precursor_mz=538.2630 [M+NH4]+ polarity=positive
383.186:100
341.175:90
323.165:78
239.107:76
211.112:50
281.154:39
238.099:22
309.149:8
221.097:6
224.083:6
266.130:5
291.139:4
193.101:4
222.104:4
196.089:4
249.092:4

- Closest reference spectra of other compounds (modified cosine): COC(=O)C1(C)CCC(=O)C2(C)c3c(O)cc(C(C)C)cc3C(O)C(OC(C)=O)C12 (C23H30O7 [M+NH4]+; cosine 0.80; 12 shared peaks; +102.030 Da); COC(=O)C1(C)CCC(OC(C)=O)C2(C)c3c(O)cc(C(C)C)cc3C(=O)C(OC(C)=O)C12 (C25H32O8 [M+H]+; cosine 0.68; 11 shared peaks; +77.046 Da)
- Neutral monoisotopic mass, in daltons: 520.2308
- Formulas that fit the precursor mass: C15H34ClFN10O7 (+1.4 ppm), C27H36O10 (-3.2 ppm), C22H38F5N2O2PS (-3.8 ppm), C16H32F4N10O3S (-4.6 ppm); 170 CHNOPSFCl formulas within 5 ppm
- Composition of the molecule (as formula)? C27H36O10
- Formula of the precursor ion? C27H40NO10+
- Note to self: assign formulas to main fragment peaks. 383.186 C23H27O5+, 341.175 C21H25O4+, 323.165 C21H23O3+, 309.149 C20H21O3+, 239.107 C16H15O2+, 238.099 C16H14O2+, 221.097 C16H13O+, 211.112 C15H15O+
- Top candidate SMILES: COC(=O)C1(C)C(OC(C)=O)CC(OC(C)=O)C2(C)c3c(O)cc(C(C)C)cc3C(O)C(OC(C)=O)C12
- MS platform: Orbitrap ID-X
- Collision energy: stepped or merged NCE 15/20/60
